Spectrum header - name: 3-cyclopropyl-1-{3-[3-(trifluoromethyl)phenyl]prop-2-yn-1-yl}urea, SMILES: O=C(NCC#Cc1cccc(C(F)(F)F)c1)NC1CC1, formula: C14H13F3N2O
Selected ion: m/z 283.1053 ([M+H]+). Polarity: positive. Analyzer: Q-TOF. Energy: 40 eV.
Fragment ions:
big peaks, above 30% of base peak	183.0445
mid-size peaks, 5-30%	83.0605 [C4H7N2+], 84.0446 [C4H6NO+], 131.0731 [C9H9N+], 133.0456, 153.0516 [C9H7F2+], 155.0610, 181.0455, 200.0685 [C10H9F3N+], 201.0521, 225.1025 [C14H13N2O+]
small peaks, below 5%	132.0570, 165.0508 [C10H7F2+], 171.0424 [C9H6F3+], 180.0613 [C10H8F2N+], 244.0778
CCS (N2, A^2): 165.9
